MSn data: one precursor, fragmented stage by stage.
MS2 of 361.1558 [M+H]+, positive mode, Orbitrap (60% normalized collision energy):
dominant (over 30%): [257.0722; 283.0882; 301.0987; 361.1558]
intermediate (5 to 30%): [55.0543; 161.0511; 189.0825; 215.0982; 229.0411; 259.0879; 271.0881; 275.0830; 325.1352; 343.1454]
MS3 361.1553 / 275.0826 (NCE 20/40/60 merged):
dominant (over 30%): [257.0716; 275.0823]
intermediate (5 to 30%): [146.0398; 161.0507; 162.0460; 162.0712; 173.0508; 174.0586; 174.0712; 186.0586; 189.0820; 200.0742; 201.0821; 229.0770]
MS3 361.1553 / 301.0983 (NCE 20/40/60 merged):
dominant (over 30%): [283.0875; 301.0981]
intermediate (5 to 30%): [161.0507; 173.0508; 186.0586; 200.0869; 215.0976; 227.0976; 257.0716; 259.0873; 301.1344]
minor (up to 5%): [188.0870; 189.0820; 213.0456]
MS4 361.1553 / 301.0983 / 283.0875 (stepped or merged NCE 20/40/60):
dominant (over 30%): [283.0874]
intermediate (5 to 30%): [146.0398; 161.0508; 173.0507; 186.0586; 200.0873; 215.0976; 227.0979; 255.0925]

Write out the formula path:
C19H22FN2O4+, minus C5H10O gives C14H12FN2O3+
C19H22FN2O4+, minus C3H8O gives C16H14FN2O3+, minus H2O gives C16H12FN2O2+
1. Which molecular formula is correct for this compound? C19H21FN2O4
2. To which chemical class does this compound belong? Quinolines and derivatives / Quinoline carboxylic acids
3. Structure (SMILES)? c1(N2CCC(O)CC2)c(F)cc2c(=O)c(C(=O)O)cn3c2c1CCC3C
4. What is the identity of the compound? nadifloxacin
